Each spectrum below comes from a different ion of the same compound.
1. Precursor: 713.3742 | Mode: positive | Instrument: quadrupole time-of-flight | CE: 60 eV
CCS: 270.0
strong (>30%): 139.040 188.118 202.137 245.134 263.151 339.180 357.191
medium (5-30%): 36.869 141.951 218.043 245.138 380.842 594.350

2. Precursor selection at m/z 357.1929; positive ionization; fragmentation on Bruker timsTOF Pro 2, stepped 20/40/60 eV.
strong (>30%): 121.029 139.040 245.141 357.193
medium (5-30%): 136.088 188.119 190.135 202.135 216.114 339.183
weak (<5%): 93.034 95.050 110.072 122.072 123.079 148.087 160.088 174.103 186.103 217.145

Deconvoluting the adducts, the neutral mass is 356.1835 from 713.3742 as [2M+H]+; 356.1856 from 357.1929 as [M+H]+.
formula	C19H24N4O3
fragments	from the [M+H]+ precursor, 339.183 C19H23N4O2+; 245.141 C13H17N4O+; 188.119 C11H14N3+; 139.040 C7H7O3+; 121.029 C7H5O2+
smiles	Cc1oc(C(=O)N2CC(c3nc(C4CC4)n[nH]3)C(C3CC3)C2)cc1CO
